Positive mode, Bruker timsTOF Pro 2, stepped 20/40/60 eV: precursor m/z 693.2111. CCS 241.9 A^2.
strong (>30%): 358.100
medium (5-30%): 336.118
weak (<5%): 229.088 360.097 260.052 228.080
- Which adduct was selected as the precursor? [2M+Na]+
- MolecularFormula: C16H18FN3O2S
- Precursor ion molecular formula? C32H36F2N6NaO4S2+
- Which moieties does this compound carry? lactam, thioether, benzene ring, aryl fluoride
- What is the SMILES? Cc1ccc(F)c(N2CCCC(SCc3noc(C)n3)C2=O)c1
